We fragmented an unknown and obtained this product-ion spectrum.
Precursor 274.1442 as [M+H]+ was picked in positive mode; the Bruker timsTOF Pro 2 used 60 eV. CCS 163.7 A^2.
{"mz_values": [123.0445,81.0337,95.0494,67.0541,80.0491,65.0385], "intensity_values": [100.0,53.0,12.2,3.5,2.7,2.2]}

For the [M+H]+ case the neutral comes to 274.1442 - 1.0073 = 273.1369 Da.
13 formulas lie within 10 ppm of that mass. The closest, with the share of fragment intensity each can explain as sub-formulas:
C9H19N7OS -0.9 ppm, 100%
C16H19NO3 +1.6 ppm, 100%
C13H20FNO4 -2.6 ppm, 100%
C11H20ClN5O +4.7 ppm, 100%
Fragment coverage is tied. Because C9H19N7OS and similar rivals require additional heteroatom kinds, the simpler C16H19NO3 is chosen (+1.6 ppm; RDBE 8).
Sub-formulas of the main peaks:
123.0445 C7H7O2+, loss of C9H13NO
95.0494 C6H7O+, loss of C10H13NO2
81.0337 C5H5O+, loss of C11H15NO2
67.0541 C5H7+, loss of C11H13NO3
Fragments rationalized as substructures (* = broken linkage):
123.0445 *C(=O)c1cc(C)oc1C
95.0494 *c1cc(C)oc1C
The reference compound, CCCOc1ccccc1NC(=O)c1cc(C)oc1C, has the formula C16H19NO3.
